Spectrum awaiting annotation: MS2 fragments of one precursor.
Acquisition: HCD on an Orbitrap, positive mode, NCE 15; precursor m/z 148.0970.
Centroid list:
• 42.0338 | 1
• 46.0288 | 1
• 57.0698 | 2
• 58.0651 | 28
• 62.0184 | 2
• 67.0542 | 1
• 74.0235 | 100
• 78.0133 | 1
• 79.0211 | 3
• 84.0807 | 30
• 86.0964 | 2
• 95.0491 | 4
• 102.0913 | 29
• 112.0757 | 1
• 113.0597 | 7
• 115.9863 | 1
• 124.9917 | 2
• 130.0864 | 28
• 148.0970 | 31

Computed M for [M+H]+: 148.0970 - 1.0073 = 147.0897
A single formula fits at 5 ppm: C6H13NO3 (+1.2 ppm; RDBE 1).
Top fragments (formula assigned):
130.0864 C6H12NO2+, loss of water (H2O)
102.0913 C5H12NO+, loss of formic acid (or H2O + CO) (CH2O2)
84.0807 C5H10N+, loss of CH4O3
74.0235 C2H4NO2+, loss of C4H10O
58.0651 C3H8N+, loss of C3H6O3
Cleavage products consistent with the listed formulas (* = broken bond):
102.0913 *C(N)C(C)C(C)O
84.0807 *C(C)C(C)C(*)N
74.0235 *C(N)C(=O)O
58.0651 *C(C)C(*)N
NPClassifier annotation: Amino acids and Peptides; Small peptides
Which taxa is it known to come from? Trigonella foenum-graecum
The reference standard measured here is Hydroxyisoleucine, C6H13NO3, CC(O)C(C)C(N)C(=O)O.
